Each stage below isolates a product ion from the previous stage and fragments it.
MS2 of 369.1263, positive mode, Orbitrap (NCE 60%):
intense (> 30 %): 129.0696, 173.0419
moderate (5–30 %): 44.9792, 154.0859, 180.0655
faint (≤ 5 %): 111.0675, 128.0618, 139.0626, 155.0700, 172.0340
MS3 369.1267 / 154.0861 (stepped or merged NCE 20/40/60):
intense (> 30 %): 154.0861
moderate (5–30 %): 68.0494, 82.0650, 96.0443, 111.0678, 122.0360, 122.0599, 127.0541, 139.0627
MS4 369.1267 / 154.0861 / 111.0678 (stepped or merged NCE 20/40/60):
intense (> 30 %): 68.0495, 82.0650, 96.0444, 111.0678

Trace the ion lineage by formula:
C20H21N2O3S+, minus C12H9NOS gives C8H12NO2+, minus C2H3O gives C6H9NO+
Determine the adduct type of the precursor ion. [M+H]+. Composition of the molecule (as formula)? C20H20N2O3S. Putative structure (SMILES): COc1cc(NC(=O)NCc2ccccc2-c2ccsc2)cc(OC)c1.
